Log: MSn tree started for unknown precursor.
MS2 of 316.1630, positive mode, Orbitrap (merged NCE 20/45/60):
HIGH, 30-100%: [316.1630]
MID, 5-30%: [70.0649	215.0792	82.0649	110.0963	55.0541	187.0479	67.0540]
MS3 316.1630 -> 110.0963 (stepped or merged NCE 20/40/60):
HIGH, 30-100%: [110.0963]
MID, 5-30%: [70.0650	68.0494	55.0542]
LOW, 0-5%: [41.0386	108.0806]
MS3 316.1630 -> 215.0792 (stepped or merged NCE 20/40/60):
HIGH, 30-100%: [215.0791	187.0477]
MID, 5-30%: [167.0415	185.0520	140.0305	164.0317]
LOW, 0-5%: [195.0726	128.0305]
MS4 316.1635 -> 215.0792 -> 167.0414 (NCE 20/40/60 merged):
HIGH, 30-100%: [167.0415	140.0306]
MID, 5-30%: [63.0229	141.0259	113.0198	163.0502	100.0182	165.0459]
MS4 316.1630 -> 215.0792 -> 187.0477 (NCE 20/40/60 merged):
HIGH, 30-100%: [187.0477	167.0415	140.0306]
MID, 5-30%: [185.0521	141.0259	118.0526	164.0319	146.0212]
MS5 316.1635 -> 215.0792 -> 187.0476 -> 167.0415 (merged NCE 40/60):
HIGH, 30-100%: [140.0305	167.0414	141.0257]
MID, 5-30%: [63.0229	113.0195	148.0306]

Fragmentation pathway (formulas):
C15H21F3N3O+ -(C8H9F3N2O)-> C7H12N+
C15H21F3N3O+ -(C5H11NO)-> C10H10F3N2+ -(C2H5F)-> C8H5F2N2+
C15H21F3N3O+ -(C5H11NO)-> C10H10F3N2+ -(C2H4)-> C8H6F3N2+ -(FH)-> C8H5F2N2+
- Adduct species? [M+H]+
- Elemental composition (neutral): C15H20F3N3O
- Putative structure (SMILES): FC(F)(F)c1cccnc1NC1CCN(C2CCOCC2)C1
